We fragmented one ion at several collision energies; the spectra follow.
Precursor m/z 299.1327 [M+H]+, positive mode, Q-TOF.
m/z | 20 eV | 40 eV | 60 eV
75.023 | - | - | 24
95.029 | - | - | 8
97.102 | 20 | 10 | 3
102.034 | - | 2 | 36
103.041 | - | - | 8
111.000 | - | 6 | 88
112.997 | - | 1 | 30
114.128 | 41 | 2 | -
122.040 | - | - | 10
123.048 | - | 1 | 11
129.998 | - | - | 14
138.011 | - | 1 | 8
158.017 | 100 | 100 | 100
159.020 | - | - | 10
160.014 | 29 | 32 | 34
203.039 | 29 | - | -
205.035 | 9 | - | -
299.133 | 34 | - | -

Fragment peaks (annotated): 203.039 C8H9ClFN2O+; 158.017 C7H6ClFN+; 129.998 C6H4ClF+; 123.048 C7H6FN+; 114.128 C7H16N+; 111.000 C6H4Cl+; 102.034 C7H4N+; 97.102 C7H13+
Which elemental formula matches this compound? C15H20ClFN2O
Enter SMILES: CC1CCCCC1NC(=O)CNc1ccc(Cl)cc1F
Compound: 2-[(4-chloro-2-fluorophenyl)amino]-N-(2-methylcyclohexyl)acetamide
